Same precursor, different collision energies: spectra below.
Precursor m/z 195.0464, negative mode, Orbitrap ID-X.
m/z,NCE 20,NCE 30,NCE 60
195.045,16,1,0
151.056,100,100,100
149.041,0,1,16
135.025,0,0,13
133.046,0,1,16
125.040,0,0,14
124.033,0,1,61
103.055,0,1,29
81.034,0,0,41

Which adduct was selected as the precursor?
[M-H]-
Fragment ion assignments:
149.041 C9H6FO-; 135.025 C8H4FO-; 133.046 C9H6F-; 125.040 C7H6FO-; 124.033 C7H5FO-; 103.055 C8H7-
Anyone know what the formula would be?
C10H9FO3
Can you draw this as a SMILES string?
O=C(O)C1CCc2ccc(F)cc2O1
